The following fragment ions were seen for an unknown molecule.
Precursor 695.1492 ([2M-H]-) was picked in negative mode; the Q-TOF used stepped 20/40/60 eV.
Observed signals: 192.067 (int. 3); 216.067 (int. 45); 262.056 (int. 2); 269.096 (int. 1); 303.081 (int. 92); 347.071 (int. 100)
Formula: C16H16N2O5S
Smiles: O=C(NCCc1nc(C(=O)O)cs1)c1ccc2c(c1)OCCCO2
Name: 2-{2-[(3,4-dihydro-2H-1,5-benzodioxepin-7-yl)formamido]ethyl}-1,3-thiazole-4-carboxylic acid
